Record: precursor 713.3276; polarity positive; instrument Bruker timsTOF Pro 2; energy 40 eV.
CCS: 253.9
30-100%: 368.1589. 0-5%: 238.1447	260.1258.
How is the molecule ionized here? [2M+Na]+. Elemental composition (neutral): C18H23N3O4. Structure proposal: O=C(CCc1nc(-c2ccco2)no1)N1CCC(C2CCOC2)CC1.
